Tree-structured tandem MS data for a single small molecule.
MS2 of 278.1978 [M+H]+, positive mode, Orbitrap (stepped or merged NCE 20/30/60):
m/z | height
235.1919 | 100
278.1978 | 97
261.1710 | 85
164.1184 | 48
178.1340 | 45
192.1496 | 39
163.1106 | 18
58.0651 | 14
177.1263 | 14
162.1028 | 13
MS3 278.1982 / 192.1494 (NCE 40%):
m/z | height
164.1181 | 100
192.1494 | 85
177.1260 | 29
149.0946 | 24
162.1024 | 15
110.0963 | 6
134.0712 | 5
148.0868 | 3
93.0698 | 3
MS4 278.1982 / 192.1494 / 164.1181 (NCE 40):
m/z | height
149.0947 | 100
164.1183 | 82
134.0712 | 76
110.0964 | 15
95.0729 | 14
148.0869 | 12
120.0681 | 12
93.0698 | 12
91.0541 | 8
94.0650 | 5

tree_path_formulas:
C14H24N5O+, minus C3H6N2O gives C11H18N3+, minus C2H4 gives C9H14N3+
Formula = C14H23N5O
Smiles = CC(C)(C)c1ccnc(N2CCCN(C(N)=O)CC2)n1
Name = 4-(4-tert-butylpyrimidin-2-yl)-1,4-diazepane-1-carboxamide
